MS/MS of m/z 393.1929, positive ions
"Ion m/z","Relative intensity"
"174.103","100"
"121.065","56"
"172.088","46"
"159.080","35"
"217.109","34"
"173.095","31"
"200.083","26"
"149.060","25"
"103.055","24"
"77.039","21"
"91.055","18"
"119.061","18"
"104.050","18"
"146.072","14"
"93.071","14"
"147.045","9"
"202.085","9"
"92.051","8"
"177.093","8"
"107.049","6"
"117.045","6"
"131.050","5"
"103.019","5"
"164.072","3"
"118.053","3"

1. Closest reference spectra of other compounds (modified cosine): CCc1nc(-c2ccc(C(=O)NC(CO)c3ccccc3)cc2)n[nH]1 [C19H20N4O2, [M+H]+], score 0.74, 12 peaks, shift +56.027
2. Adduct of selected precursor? [M+H]+
3. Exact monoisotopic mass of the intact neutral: 392.1848
4. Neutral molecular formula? C22H24N4O3
5. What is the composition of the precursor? C22H25N4O3+
6. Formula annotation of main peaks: 217.109 C11H13N4O+; 174.103 C10H12N3+; 172.088 C10H10N3+; 159.080 C11H11O+; 121.065 C8H9O+
7. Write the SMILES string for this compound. CCOc1ccc2c(c1)C(NC(=O)c1ccc(-c3n[nH]c(CC)n3)cc1)CCO2
8. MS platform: Bruker timsTOF Pro 2
9. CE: 60 eV
10. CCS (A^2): 211.5
